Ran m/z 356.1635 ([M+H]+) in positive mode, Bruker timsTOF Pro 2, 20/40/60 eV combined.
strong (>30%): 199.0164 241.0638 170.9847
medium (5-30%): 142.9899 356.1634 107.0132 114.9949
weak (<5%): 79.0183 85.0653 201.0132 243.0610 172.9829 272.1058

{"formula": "C18H26ClNO4", "smiles": "CCCOc1c(Cl)cc(C(=O)N(C)C2CC(OC)C2)cc1OCC"}
